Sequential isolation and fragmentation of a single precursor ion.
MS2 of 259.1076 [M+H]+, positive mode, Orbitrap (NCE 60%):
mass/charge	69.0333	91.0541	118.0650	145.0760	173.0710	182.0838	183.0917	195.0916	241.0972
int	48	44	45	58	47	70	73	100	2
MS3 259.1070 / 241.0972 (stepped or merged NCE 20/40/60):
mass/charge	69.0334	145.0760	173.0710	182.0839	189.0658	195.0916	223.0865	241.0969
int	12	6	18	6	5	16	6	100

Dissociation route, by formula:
C14H15N2O3+, minus H2O gives C14H13N2O2+
{"formula": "C14H14N2O3", "smiles": "O=C(O)C1CCOC1c1nccn1-c1ccccc1"}
